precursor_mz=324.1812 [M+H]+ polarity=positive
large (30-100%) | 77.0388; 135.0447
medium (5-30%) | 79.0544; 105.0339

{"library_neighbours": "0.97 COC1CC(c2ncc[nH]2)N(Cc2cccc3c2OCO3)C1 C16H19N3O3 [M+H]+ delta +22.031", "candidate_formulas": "C13H21F4N5 (+1.9 ppm), C17H25NO5 (+2.0 ppm), C10H22FN7O4 (+6.8 ppm); 21 CHNOPSFCl formulas within 10 ppm", "formula": "C17H25NO5", "fragments": "135.0447 C8H7O2+; 105.0339 C7H5O+; 77.0388 C6H5+", "groups": "alcohol, tertiary amine, benzene ring, morpholine", "smiles": "CC1CN(CC(O)COCc2ccc3c(c2)OCO3)CC(C)O1", "instrument": "Bruker timsTOF Pro 2", "collision_energy": "60 eV", "ccs": "169.4"}
